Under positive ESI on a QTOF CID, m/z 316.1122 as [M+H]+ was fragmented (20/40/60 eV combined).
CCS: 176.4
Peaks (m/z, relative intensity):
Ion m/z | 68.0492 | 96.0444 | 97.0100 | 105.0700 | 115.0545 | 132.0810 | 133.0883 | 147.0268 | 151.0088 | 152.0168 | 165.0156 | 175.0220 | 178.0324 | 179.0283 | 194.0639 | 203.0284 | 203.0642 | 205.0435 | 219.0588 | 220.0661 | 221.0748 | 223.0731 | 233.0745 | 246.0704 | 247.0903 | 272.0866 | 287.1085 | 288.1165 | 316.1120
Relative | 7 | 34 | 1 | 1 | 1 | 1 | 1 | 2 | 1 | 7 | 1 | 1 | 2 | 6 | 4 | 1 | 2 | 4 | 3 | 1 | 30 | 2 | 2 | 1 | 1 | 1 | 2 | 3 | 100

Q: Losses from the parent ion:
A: CO (carbon monoxide) to 288.1165
Q: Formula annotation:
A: C16H17N3O2S
Q: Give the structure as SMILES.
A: Cc1cc(Cn2cnc3sc4c(c3c2=O)CCC(C)C4)on1
